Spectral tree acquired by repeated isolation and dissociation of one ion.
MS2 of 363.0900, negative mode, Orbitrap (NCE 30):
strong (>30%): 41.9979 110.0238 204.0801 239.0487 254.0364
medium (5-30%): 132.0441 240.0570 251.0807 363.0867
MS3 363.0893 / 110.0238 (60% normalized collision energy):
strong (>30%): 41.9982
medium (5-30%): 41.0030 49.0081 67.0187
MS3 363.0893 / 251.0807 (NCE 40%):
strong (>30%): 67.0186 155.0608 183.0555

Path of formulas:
C21H16ClN2O2-, minus C16H12ClN gives C5H4NO2-
C21H16ClN2O2-, minus C6H5Cl gives C15H11N2O2-
Question: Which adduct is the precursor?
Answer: [M-H]-
Question: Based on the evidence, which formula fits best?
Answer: C21H17ClN2O2
Question: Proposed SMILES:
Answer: O=C(NCC(c1ccccc1Cl)c1c[nH]c2ccccc12)c1ccco1
